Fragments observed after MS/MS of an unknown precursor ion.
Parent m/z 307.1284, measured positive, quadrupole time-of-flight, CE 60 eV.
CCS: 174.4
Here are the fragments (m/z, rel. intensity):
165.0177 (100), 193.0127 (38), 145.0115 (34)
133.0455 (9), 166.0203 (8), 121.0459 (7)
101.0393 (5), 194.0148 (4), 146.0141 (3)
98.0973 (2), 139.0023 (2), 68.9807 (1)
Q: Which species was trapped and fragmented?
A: [M+H]+
Q: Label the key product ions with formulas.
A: 193.0127 C10H6FOS+, 165.0177 C9H6FS+
Q: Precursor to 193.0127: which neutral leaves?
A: C6H14N2
Q: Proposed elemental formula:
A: C16H19FN2OS
Q: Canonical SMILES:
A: Cc1c(C(=O)NC2CCNCC2C)sc2cccc(F)c12
